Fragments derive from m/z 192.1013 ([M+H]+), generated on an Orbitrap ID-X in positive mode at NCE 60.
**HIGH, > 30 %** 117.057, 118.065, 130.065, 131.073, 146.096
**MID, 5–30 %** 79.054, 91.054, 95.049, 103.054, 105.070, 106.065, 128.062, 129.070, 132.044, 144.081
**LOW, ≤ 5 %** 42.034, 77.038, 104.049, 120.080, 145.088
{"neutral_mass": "191.0946", "formula": "C11H13NO2", "smiles": "CC1CC(C(=O)O)c2ccccc2N1"}
